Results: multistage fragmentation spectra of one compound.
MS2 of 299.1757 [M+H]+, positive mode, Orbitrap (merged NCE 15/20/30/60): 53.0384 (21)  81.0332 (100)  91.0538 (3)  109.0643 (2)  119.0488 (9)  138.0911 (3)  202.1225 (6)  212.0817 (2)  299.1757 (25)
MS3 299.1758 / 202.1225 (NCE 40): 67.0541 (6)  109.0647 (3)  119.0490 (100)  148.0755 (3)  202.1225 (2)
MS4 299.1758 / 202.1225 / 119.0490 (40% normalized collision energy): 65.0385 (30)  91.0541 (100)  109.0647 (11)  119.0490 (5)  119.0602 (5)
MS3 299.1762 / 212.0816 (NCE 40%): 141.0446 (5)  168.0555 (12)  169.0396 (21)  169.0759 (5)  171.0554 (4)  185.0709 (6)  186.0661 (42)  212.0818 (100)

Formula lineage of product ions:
C18H23N2O2+, minus C5H7NO gives C13H16NO+, minus C5H9N gives C8H7O+
1. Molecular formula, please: C18H22N2O2
2. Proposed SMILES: Cc1ccc(C(=O)N2CCC(NCc3ccco3)CC2)cc1
